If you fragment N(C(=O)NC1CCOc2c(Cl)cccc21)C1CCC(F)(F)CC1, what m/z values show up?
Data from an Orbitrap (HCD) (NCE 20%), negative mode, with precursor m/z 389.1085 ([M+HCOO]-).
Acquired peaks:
**Intense [above 30% of base peak]** 44.9977, 182.0371 [C9H9ClNO-], 343.1024 [C16H18ClF2N2O2-]
**Moderate [5-30%]** 389.1082
**Faint [below 5%]** 154.0061 [C7H5ClNO-], 208.0164 [C10H7ClNO2-]
